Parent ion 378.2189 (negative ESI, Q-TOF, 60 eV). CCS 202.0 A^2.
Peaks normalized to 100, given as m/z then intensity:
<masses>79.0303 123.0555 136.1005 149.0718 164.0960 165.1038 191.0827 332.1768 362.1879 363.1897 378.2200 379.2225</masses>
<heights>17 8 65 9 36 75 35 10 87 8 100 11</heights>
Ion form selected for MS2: [M-H]-. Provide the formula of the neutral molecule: C23H29N3O2. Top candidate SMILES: Cc1nc(C(C)(C)C)[nH]c(=O)c1C(=O)N1C2CCC1CC(c1ccccc1)C2.
